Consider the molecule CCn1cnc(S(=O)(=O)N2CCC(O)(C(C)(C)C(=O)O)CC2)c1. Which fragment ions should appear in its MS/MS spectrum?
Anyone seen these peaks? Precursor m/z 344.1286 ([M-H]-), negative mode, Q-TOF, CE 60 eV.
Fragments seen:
"peak_mz","relative abundance"
"67.0302","4"
"78.9723","5"
"87.0449","100"
"94.0522","6"
"95.0254","4"
"95.0616","44"
"146.0023","14"
Collision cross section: 182.6
